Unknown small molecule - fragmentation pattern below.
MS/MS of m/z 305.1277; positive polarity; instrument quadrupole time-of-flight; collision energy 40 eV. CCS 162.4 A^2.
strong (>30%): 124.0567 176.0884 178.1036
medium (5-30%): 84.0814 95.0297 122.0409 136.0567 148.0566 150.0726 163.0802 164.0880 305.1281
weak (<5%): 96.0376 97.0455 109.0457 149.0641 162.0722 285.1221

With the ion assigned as [M+H]+, the free molecule has mass 305.1277 - 1.0073 = 304.1204.
The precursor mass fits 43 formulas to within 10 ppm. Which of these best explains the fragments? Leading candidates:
C9H14F2N8O2 -1.2 ppm, 100%
C14H16F4N2O +1.8 ppm, 100%
C12H13FN8O +2.6 ppm, 100%
C17H15F3N2 +5.6 ppm, 100%
In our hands C14H16F4N2O and C17H15F3N2 covered the product ions equally; we went with C14H16F4N2O (+1.8 ppm, RDBE 6).
Key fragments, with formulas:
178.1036 C8H14F2NO+, loss of C6H3F2N
176.0884 C8H12F2NO+, loss of C6H5F2N
164.0880 C7H12F2NO+, loss of C7H5F2N
150.0726 C6H10F2NO+, loss of C8H7F2N
136.0567 C5H8F2NO+, loss of C9H9F2N
124.0567 C4H8F2NO+, loss of C10H9F2N
122.0409 C4H6F2NO+, loss of C10H11F2N
Identified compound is 3,3,3-trifluoro-N-{[1-(4-fluorophenyl)pyrrolidin-3-yl]methyl}propanamide; C14H16F4N2O; O=C(CC(F)(F)F)NCC1CCN(c2ccc(F)cc2)C1
Stereochemistry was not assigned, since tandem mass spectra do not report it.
